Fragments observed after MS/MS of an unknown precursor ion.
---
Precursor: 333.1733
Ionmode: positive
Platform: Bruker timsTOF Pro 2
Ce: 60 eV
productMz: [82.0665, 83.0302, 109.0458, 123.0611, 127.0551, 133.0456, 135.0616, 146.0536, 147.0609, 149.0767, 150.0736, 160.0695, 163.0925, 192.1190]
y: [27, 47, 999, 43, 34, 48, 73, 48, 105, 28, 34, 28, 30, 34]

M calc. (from [M+H]+): 333.1733 - 1.0073 = 332.1660 Da
Formula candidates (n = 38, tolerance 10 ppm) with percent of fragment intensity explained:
C10H21FN10S +1.5 ppm, 90%
C17H21FN4O2 +3.5 ppm, 98%
C12H19F3N8 -7.4 ppm, 96%
C10H18F2N10O +8.2 ppm, 98%
C22H21FN2 -8.6 ppm, 98%
No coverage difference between C17H21FN4O2 and C22H21FN2 was observed; formula = C17H21FN4O2 (+3.5 ppm, RDBE 9).
Fragment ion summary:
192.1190 C12H15FN+, loss of C5H7N3O2
163.0925 C11H12F+, loss of C6H10N4O2
150.0736 C9H9FN+, loss of C8H13N3O2
147.0609 C10H8F+, loss of C7H14N4O2
146.0536 C10H7F+, loss of C7H15N4O2
135.0616 C9H8F+, loss of C8H14N4O2
133.0456 C9H6F+, loss of C8H16N4O2
123.0611 C8H8F+, loss of C9H14N4O2
109.0458 C7H6F+, loss of C10H16N4O2; fluorobenzyl
Putative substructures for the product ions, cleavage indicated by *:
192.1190 *N1CCC(*)(Cc2ccccc2F)CC1
109.0458 *Cc1ccccc1F
The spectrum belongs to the C17H21FN4O2 compound O=C(CCn1cncn1)N1CCC(O)(Cc2ccccc2F)CC1.
